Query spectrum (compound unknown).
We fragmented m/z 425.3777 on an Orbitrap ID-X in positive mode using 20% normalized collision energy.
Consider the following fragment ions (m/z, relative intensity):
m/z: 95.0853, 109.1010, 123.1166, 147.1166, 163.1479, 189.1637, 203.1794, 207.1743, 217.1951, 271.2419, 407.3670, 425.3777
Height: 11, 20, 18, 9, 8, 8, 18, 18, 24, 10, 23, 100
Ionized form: [M+H-2H2O]+. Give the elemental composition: C30H52O3. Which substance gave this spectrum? Protopanaxadiol. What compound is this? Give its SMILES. CC(C)=CCCC(C)(O)C1CCC2(C)C1C(O)CC1C3(C)CCC(O)C(C)(C)C3CCC12C.
